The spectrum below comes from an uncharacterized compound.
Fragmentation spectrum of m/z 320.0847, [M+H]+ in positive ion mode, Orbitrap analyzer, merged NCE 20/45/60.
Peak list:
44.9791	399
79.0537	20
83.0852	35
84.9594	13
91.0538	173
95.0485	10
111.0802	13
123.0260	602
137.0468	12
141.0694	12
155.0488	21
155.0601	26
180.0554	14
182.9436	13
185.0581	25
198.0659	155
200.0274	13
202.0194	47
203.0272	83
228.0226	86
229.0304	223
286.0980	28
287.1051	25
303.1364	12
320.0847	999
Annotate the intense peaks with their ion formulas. 229.0304 C11H7N3OS+; 198.0659 C11H8N3O+; 123.0260 C7H7S+; 91.0538 C7H7+; 44.9791 CHS+. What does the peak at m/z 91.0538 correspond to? C7H7+. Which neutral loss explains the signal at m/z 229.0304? C7H7. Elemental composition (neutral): C18H13N3OS. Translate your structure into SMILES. O=c1c2ccccc2nc2ccc(SCc3ccccc3)nn12.
